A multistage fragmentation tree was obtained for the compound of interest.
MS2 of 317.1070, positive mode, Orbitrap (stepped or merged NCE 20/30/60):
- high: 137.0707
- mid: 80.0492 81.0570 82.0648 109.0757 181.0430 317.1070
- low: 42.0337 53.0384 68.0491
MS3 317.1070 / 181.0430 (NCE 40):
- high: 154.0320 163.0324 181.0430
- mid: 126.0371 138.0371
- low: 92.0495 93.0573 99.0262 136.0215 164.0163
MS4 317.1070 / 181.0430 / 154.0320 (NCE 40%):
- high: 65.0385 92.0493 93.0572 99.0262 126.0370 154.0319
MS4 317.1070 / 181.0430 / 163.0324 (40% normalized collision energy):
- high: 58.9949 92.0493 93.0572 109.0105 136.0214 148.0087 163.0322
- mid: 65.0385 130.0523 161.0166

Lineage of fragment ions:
C15H17N4O2S+, minus C7H8N2O gives C8H9N2OS+, minus CHN gives C7H8NOS+
C15H17N4O2S+, minus C7H8N2O gives C8H9N2OS+, minus H2O gives C8H7N2S+
Adduct	[M+H]+
Formula	C15H16N4O2S
Smiles	c12c(C)c(C)sc1ncn(Cc1cnc(OC)nc1C)c2=O
